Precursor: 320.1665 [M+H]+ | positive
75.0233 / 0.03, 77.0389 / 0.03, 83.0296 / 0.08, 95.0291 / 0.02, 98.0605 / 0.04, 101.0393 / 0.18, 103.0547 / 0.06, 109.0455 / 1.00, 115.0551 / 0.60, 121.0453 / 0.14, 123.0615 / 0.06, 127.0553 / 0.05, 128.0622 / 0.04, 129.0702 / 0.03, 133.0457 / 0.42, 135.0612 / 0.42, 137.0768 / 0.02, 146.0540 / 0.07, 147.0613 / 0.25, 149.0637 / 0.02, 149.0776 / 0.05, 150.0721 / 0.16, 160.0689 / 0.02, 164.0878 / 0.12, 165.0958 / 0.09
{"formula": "C18H22FNO3", "fragments": "164.0878 C10H11FN+; 147.0613 C10H8F+; 135.0612 C9H8F+; 121.0453 C8H6F+; 109.0455 C7H6F+", "smiles": "CC(C)(c1ccc(F)cc1)C1(NC(=O)CC2COC(=O)C2)CC1", "name": "N-{1-[2-(4-fluorophenyl)propan-2-yl]cyclopropyl}-2-(5-oxooxolan-3-yl)acetamide", "instrument": "Bruker timsTOF Pro 2", "collision_energy": "60 eV"}
